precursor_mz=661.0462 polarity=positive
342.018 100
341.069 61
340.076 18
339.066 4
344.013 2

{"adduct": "[2M+Na]+", "neutral_mass": "319.0281", "formula": "C12H14ClNO5S", "instrument": "Bruker timsTOF Pro 2", "collision_energy": "20 eV", "ccs": "239.6"}
